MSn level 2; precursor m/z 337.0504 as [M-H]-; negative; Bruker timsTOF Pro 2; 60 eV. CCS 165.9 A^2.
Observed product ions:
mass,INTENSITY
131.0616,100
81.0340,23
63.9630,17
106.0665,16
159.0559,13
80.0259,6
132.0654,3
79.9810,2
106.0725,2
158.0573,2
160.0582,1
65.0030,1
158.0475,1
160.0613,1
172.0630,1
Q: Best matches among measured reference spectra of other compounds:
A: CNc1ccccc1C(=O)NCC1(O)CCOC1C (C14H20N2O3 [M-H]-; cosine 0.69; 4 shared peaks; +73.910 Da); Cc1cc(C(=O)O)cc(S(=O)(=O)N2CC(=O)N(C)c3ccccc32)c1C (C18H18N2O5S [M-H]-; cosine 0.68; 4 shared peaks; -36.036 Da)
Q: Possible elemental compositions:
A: C14H11F5O4 (-0.2 ppm), C14H14N2O6S (+1.2 ppm), C9H21Cl2FN4S2 (+2.4 ppm), C11H12F2N2O8 (+4.5 ppm), C13H17Cl2FN2O3 (-7.0 ppm); 122 CHNOPSFCl formulas within 10 ppm
Q: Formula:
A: C14H14N2O6S
Q: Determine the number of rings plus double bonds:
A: 9
Q: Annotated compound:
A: 4-[(2-carbamoyl-6-methylphenyl)sulfamoyl]-5-methylfuran-2-carboxylic acid
Q: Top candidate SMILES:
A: N(c1c(C)cccc1C(N)=O)S(=O)(=O)c1cc(C(=O)O)oc1C
